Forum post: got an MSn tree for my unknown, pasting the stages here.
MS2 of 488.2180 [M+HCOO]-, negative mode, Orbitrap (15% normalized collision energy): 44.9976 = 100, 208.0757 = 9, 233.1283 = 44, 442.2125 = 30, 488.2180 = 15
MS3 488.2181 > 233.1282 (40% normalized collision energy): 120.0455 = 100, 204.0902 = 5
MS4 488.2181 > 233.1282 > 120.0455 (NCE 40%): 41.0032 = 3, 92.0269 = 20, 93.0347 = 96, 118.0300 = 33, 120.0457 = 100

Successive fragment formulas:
C28H30N3O5- -(C15H13NO3)-> C13H17N2O2- -(C6H11NO)-> C7H6NO-
Formula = C27H29N3O3
Smiles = CCOc1ccc(N2CC(CNC(=O)NC(c3ccccc3)c3ccccc3)CC2=O)cc1
